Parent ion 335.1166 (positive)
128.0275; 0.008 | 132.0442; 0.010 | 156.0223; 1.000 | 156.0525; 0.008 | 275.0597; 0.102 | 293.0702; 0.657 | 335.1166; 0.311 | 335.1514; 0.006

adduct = [M+H]+
formula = C15H18N4O3S
neutral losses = C3H6 (propene) to 293.0702
smiles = CC(C)OC(=O)c1cccc(NC(=O)CSc2nncn2C)c1
instrument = Orbitrap ID-X
collision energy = 20% (normalized)
